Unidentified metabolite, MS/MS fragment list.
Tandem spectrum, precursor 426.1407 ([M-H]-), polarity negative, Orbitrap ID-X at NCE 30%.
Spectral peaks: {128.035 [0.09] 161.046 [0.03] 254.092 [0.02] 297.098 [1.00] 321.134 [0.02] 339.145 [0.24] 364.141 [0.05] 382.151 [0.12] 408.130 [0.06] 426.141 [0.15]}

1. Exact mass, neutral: 427.1492
2. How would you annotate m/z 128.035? C5H6NO3-
3. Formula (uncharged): C20H21N5O6
4. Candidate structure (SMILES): NC1=NC(=O)C2C(CCc3ccc(C(=O)NC(CCC(=O)O)C(=O)O)cc3)=CN=C2N1
5. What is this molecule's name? Pemetrexed (disodium hemipenta
